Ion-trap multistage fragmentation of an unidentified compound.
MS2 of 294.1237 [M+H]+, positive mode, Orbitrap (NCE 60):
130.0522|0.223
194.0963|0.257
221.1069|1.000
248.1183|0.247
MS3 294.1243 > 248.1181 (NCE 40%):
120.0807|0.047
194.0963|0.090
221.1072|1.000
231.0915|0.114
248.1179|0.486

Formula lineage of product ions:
C17H16N3O2+ -(CH2O2)-> C16H14N3+
formula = C17H15N3O2
smiles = O=C(O)C(Cc1ccccc1)Nc1ncnc2ccccc12
